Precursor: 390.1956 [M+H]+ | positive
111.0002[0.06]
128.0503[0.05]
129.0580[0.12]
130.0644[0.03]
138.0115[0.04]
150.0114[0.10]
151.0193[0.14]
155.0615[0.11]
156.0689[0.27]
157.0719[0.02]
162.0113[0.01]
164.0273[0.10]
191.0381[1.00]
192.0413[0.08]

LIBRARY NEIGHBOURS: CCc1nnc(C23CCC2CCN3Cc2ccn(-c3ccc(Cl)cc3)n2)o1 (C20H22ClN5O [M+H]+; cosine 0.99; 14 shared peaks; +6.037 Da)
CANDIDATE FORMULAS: C14H27F4N5OS (+2.8 ppm), C21H28ClN3O2 (+3.4 ppm), C12H32N5O5PS (+5.5 ppm), C15H29F2NO8 (+5.7 ppm), C12H28FN5O8 (-9.9 ppm); 79 CHNOPSFCl formulas within 10 ppm
FORMULA: C21H28ClN3O2
SMILES: Clc1ccc(-n2ccc(CN3CCC(OCC4CCCCO4)CC3)n2)cc1
INSTRUMENT: Bruker timsTOF Pro 2
COLLISION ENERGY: 60 eV
